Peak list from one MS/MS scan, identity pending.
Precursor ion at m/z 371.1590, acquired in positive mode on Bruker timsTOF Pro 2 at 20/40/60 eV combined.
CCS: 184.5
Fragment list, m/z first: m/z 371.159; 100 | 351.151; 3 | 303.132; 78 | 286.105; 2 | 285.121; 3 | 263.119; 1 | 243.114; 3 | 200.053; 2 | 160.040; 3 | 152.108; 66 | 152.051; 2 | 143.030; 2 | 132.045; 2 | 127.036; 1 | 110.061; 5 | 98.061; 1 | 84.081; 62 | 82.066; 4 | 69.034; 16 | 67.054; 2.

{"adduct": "[M+H]+", "formula": "C18H21F3N2O3", "smiles": "O=C(COc1ccccc1C(F)(F)F)NC1CCN(C(=O)C2CC2)CC1"}
